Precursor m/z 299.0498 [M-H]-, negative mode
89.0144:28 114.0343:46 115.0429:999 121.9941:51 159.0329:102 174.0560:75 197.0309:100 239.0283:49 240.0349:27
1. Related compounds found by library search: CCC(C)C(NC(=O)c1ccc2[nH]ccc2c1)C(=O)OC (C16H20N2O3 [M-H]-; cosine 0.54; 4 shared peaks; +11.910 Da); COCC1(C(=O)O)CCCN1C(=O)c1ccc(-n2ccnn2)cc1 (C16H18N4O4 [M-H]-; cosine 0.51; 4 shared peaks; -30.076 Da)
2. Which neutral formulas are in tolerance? C7H14ClFN6O2S (-0.2 ppm), C15H12N2O3S (+0.7 ppm), C13H17O4PS (-4.8 ppm), C13H9FN6S (-7.6 ppm); 63 CHNOPSFCl formulas within 10 ppm
3. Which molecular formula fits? C15H12N2O3S
4. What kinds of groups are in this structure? ester, methoxy, benzene ring, thiophene, pyrimidine
5. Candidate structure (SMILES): COC(=O)c1ccc(Cc2nc3ccsc3c(=O)[nH]2)cc1
6. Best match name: methyl 4-({4-oxo-3H,4H-thieno[3,2-d]pyrimidin-2-yl}methyl)benzoate
7. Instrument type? Bruker timsTOF Pro 2
8. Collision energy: 60 eV
9. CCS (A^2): 174.3
